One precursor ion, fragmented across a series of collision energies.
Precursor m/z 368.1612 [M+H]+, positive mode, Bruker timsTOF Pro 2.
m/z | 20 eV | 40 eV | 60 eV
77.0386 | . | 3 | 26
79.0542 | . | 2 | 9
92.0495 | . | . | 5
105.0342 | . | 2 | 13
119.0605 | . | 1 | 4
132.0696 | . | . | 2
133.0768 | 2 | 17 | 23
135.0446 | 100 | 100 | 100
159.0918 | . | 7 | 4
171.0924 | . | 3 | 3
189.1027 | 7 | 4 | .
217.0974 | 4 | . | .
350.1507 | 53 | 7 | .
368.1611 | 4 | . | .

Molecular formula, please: C20H21N3O4. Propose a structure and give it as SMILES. CC1CN(CC(=O)NCc2ccc3c(c2)OCO3)c2ccccc2NC1=O.
